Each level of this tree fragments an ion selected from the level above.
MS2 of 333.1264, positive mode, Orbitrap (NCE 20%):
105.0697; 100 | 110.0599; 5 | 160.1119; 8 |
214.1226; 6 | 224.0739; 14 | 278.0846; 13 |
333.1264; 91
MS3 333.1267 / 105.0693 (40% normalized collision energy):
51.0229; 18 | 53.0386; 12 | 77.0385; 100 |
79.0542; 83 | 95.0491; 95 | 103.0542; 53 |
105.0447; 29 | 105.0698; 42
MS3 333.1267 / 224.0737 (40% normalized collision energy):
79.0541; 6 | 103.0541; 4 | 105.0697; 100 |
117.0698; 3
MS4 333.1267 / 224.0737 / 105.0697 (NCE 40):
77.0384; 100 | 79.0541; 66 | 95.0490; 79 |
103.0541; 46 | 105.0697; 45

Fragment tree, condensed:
C17H21N2O3S+, minus C9H12N2O3S gives C8H9+
C17H21N2O3S+, minus C6H7NO gives C11H14NO2S+, minus C3H5NO2S gives C8H9+
{"adduct": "[M+H]+", "formula": "C17H20N2O3S", "smiles": "Cc1cc(OC2CN(S(=O)(=O)CCc3ccccc3)C2)ccn1", "name": "2-methyl-4-{[1-(2-phenylethanesulfonyl)azetidin-3-yl]oxy}pyridine"}
